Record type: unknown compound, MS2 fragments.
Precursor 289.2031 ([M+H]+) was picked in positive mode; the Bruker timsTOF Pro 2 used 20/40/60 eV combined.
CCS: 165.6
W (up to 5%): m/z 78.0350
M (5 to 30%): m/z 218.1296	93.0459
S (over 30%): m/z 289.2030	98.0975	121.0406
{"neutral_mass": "288.1950", "formula": "C16H24N4O", "smiles": "Nc1ccncc1C(=O)N1CCCC(N2CCCC2)CC1", "name": "3-[4-(pyrrolidin-1-yl)azepane-1-carbonyl]pyridin-4-amine"}
